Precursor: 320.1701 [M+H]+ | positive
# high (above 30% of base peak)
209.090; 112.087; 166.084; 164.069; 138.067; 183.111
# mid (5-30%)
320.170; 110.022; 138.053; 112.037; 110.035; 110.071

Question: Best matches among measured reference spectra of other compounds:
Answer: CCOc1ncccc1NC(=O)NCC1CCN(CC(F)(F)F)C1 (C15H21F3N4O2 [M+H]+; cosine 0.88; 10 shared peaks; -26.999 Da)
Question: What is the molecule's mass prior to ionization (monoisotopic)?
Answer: 319.1620
Question: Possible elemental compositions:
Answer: C14H25NO7 (-0.9 ppm), C10H21F4N5O2 (-1.0 ppm), C11H25F3N3O2P (-2.6 ppm), C13H20F3N5O (+2.6 ppm); 21 CHNOPSFCl formulas within 10 ppm
Question: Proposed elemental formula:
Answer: C13H20F3N5O
Question: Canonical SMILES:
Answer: n1(CC)cc(NC(=O)NCC2CCN(CC(F)(F)F)C2)cn1
Question: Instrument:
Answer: Bruker timsTOF Pro 2
Question: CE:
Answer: 20/40/60 eV combined
Question: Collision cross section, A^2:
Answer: 171.9
